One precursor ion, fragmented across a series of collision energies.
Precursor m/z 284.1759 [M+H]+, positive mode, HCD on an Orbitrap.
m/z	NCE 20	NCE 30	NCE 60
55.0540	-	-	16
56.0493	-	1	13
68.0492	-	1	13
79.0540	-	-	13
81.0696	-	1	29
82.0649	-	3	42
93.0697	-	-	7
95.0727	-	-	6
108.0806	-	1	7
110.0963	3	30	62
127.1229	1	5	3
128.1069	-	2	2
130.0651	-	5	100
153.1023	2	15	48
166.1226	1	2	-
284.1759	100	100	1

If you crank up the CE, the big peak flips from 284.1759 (C17H22N3O+) to 130.0651 (C9H8N+).
formula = C17H21N3O
smiles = O=C(Cc1c[nH]c2ccccc12)NC1CN2CCC1CC2
